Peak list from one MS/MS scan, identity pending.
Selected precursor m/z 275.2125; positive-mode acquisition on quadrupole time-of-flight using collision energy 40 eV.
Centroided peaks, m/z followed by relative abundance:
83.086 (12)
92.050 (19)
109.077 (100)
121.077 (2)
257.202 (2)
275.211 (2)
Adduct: [M+H]+
Neutral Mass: 274.2045
Precursor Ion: C17H27N2O+
Fragments: 109.077 C6H9N2+, 92.050 C6H6N+, 83.086 C6H11+
Formula: C17H26N2O
Rdbe: 6
Groups: amide; pyridine
Name: 4-tert-butyl-N-(3-methylpyridin-2-yl)cyclohexane-1-carboxamide
Smiles: c1cnc(NC(=O)C2CCC(C(C)(C)C)CC2)c(C)c1
